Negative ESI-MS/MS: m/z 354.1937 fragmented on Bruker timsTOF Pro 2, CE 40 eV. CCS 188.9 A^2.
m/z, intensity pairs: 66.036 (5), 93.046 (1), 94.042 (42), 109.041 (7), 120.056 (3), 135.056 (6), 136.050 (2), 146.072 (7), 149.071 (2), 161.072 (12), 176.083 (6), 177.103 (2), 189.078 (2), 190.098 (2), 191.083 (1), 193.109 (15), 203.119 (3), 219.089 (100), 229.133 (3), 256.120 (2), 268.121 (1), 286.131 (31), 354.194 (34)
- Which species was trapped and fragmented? [M-H]-
- Mass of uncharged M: 355.2008
- Identify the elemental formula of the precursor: C19H24N5O2-
- Annotate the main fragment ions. 286.131 C14H16N5O2-; 219.089 C10H11N4O2-; 193.109 C9H13N4O-; 161.072 C9H9N2O-; 146.072 C8H8N3-; 135.056 C7H7N2O-; 109.041 C5H5N2O-; 94.042 C4H4N3-
- What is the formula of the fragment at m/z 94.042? C4H4N3-
- Determine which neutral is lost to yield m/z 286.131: C5H8
- Formula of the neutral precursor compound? C19H25N5O2
- Number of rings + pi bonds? 10
- Identify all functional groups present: amide, aniline nitrogen, pyrimidine
- Resolved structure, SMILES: O=C(NC1CCOCC1Nc1ccncn1)c1cccn1C1CCCC1
